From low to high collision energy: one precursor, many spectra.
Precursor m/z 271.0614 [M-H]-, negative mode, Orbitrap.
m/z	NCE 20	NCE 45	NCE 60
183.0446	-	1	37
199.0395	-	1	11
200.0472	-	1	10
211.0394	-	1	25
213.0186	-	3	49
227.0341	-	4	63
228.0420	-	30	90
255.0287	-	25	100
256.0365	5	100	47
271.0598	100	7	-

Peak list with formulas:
256.0365 C14H8O5-; 255.0287 C14H7O5-; 228.0420 C13H8O4-; 227.0341 C13H7O4-; 213.0186 C12H5O4-; 211.0394 C13H7O3-; 199.0395 C12H7O3-; 183.0446 C12H7O2-
Molecular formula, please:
C15H12O5
Chemical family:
Coumarins and derivatives
Annotation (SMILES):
COc1cc(O)c2c(=O)oc3cc(O)cc(C)c3c2c1
Compound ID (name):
Alternariol monomethyl ether
Known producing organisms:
Alternaria alternata, Alternaria tenuis, Alternaria porri, Alternaria mali, among others
